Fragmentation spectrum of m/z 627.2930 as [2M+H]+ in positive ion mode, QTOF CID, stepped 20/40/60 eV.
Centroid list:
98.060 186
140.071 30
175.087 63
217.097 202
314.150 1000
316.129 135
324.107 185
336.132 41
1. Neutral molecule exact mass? 313.1426
2. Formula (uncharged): C17H19N3O3
3. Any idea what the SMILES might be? N1C(=O)CCCC1CC(=O)N1CC(Oc2ccc(C#N)cc2)C1
